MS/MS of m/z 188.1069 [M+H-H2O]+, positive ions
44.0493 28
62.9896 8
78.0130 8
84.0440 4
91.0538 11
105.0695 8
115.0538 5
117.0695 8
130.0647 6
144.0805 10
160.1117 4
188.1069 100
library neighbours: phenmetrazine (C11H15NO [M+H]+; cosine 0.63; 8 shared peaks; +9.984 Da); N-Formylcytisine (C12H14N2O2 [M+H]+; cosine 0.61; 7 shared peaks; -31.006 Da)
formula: C12H15NO2
fragments: 144.0805 C10H10N+, 91.0538 C7H7+, 44.0493 C2H6N+
rdbe: 6
smiles: O=C(O)C1CNCC(c2ccccc2)C1
name: 5-phenylpiperidine-3-carboxylic acid
instrument: Orbitrap ID-X
collision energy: NCE 20/45/60 merged
